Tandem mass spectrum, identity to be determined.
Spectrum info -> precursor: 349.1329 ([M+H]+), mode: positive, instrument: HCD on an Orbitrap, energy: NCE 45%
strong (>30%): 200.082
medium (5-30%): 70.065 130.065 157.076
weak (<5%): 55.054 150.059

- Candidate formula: C16H20N4O3S
- Structure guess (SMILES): CN(C(=O)NCc1ccccc1-n1ccnc1)C1CCS(=O)(=O)C1
